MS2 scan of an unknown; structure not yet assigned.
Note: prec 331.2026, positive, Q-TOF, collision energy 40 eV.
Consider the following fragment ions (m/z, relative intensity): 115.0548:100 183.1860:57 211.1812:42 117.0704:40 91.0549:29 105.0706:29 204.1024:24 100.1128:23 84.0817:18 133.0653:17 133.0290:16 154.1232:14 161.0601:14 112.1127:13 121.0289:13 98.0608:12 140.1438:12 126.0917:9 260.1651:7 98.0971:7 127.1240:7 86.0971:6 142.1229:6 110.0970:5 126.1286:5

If [M+H]+ is correct, the neutral compound is 331.2026 - 1.0073 = 330.1953 Da.
Against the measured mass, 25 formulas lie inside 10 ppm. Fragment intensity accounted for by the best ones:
C12H26N8OS +0.9 ppm, 81%
C19H26N2O3 +3.0 ppm, 100%
C17H23FN6 -4.5 ppm, 76%
C13H27N6O2P +6.1 ppm, 71%
C19H26N2O3 accounts for the largest share of fragment intensity and is selected (+3.0 ppm, RDBE 8).
Identify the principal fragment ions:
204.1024 C12H14NO2+, loss of C7H13NO
133.0653 C9H9O+, loss of C10H18N2O2
133.0290 C8H5O2+, loss of C11H22N2O
117.0704 C9H9+, loss of C10H18N2O3
115.0548 C9H7+, loss of C10H20N2O3
105.0706 C8H9+, loss of C11H18N2O3
100.1128 C6H14N+, loss of C13H13NO3
91.0549 C7H7+, loss of C12H20N2O3
84.0817 C5H10N+, loss of C14H17NO3
Proposed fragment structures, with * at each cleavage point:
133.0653 *c1ccccc1OC1CC1
100.1128 *CCN(*)CC(C)C
84.0817 *CN(*)CC(C)C
Final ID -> CC(C)CN1CCN(C(=O)c2ccccc2OC2CC2)C(C)C1=O | C19H26N2O3
